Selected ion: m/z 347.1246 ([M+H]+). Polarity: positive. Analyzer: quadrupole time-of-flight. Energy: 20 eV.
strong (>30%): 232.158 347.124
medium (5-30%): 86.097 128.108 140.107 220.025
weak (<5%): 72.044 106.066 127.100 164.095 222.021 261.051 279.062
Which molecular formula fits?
C15H20F2N2O3S
Structure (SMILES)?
O=C(CCNc1ccccc1S(=O)(=O)C(F)F)NC1CCCC1
Identify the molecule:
N-cyclopentyl-3-[(2-difluoromethanesulfonylphenyl)amino]propanamide
